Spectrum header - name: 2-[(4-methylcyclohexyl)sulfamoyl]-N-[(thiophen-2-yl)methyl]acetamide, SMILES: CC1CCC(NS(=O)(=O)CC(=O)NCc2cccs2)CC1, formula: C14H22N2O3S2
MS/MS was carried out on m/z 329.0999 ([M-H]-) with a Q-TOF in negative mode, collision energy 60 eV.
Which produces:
mz[63.963]=72; mz[64.970]=7; mz[78.986]=47; mz[79.956]=3; mz[90.985]=28
mz[93.997]=68; mz[148.057]=11; mz[157.056]=4; mz[158.062]=3; mz[175.067]=34
mz[190.092]=100
CCS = 182.0
